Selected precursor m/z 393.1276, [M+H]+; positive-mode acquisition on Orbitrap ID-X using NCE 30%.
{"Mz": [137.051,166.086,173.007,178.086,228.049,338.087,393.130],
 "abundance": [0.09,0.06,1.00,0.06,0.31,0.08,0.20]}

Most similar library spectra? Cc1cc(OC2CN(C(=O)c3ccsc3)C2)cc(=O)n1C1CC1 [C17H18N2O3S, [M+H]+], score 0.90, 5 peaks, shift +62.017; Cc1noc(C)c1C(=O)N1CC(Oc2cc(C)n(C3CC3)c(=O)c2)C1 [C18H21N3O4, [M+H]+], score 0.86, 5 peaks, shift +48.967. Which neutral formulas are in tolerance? C12H29N2O6PS2 (-0.4 ppm), C19H21FN2O4S (-0.7 ppm), C13H24Cl2F2N4O3 (+2.5 ppm); 87 CHNOPSFCl formulas within 5 ppm. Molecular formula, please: C19H21FN2O4S. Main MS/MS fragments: 228.049 C10H11FNO2S+, 178.086 C10H12NO2+, 173.007 C7H6FO2S+, 166.086 C9H12NO2+. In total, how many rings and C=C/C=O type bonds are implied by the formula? 10. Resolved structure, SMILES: O=S(=O)(c1ccc(F)c(C)c1)N1CC(Oc2cc(C)n(C3CC3)c(=O)c2)C1.
